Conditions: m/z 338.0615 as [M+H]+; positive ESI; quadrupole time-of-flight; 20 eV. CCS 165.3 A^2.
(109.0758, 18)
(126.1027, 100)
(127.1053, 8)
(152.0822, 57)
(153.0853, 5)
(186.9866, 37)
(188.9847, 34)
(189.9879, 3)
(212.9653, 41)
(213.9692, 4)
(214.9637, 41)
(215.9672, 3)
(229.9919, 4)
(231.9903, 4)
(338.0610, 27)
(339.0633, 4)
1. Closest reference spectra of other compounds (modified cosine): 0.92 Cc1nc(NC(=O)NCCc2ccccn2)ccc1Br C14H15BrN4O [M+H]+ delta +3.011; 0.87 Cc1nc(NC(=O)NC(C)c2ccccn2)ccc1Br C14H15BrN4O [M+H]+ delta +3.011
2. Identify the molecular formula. C13H16BrN5O
3. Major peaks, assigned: 212.9653 C7H6BrN2O+, 186.9866 C6H8BrN2+, 152.0822 C7H10N3O+, 126.1027 C6H12N3+, 109.0758 C6H9N2+
4. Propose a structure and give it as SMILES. Cc1nc(NC(=O)NCCc2ccnn2C)ccc1Br
5. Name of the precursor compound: 1-(5-bromo-6-methylpyridin-2-yl)-3-[2-(1-methyl-1H-pyrazol-5-yl)ethyl]urea
